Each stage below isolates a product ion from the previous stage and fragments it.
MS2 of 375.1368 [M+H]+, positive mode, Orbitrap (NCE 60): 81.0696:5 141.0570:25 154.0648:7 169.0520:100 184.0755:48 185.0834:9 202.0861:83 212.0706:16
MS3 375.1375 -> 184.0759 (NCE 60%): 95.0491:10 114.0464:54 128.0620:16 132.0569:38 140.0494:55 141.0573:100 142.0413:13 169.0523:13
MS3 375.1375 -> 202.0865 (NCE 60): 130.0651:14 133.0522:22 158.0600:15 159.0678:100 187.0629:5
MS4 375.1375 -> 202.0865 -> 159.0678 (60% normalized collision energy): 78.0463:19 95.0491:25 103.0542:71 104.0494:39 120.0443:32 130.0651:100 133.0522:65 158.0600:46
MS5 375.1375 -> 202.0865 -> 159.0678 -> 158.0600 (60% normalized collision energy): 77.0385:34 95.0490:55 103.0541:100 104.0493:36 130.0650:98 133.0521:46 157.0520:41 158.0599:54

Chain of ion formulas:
C19H23N2O4S+ -(C7H13NO3S)-> C12H10NO+
Write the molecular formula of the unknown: C19H22N2O4S. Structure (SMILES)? COc1ccc(-c2cncc(C(=O)NCC3CCS(=O)(=O)CC3)c2)cc1.
